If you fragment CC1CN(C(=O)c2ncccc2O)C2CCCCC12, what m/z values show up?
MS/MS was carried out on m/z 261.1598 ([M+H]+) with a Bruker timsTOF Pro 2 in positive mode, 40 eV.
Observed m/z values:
ABUNDANT (30-100%) | 81.0703 [C6H9+] / 94.0295 [C5H4NO+] / 122.0246 [C6H4NO2+]
LESS ABUNDANT (5-30%) | 67.0549 [C5H7+] / 79.0547 [C6H7+] / 151.0512 [C7H7N2O2+]
LOW ABUNDANCE (0-5%) | 112.0402
